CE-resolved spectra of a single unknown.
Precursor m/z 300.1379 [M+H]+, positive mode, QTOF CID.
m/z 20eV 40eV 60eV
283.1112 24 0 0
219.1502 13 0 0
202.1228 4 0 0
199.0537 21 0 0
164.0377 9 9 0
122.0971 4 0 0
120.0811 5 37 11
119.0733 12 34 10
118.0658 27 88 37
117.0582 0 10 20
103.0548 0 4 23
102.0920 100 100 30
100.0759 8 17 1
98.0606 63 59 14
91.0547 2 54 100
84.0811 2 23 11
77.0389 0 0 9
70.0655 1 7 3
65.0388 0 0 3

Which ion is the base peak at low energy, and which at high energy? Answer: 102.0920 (C5H12NO+) and 91.0547 (C7H7+), respectively.
- Propose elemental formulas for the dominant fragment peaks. 283.1112 C13H19N2O3S+, 199.0537 C8H11N2O2S+, 120.0811 C8H10N+, 119.0733 C8H9N+, 118.0658 C8H8N+, 117.0582 C8H7N+, 103.0548 C8H7+, 102.0920 C5H12NO+
- Anyone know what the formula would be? C13H21N3O3S
- Give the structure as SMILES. CC1CN(S(=O)(=O)NCC(N)c2ccccc2)CCO1
